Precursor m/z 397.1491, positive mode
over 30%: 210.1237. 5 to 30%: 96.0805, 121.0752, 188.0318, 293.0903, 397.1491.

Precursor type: [M+H]+. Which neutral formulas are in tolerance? C15H29ClN4O2S2 (-0.6 ppm), C23H25ClN2S (-2.2 ppm), C18H19F3N4O3 (+2.3 ppm), C20H25FO5S (+2.9 ppm), C10H23F3N6O5S (+3.9 ppm); 71 CHNOPSFCl formulas within 5 ppm. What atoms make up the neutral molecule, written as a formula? C18H19F3N4O3. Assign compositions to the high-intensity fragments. 210.1237 C10H16N3O2+, 188.0318 C8H5F3NO+, 96.0805 C6H10N+. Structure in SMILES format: COCc1nnc(C23CCC2CCN3C(=O)Cc2cc(C(F)(F)F)ccn2)o1. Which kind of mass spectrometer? Orbitrap ID-X. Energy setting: NCE 20.
